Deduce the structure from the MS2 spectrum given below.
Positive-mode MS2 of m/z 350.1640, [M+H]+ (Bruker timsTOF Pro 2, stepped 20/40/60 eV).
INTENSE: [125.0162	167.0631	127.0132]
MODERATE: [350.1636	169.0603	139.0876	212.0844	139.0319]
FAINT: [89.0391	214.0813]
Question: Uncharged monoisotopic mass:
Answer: 349.1557
Question: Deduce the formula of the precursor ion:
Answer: C18H25ClN3O2+
Question: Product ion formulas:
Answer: 167.0631 C10H12Cl+, 139.0876 C7H11N2O+, 125.0162 C7H6Cl+
Question: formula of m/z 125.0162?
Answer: C7H6Cl+
Question: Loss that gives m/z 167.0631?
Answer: C8H13N3O2
Question: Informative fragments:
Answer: 125.0162 = chlorobenzyl
Question: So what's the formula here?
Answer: C18H24ClN3O2
Question: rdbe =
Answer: 8
Question: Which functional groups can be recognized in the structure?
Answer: amide, benzene ring, aryl chloride
Question: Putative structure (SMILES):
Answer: CC(C)c1noc(CCNC(=O)C(C)(C)Cc2cccc(Cl)c2)n1
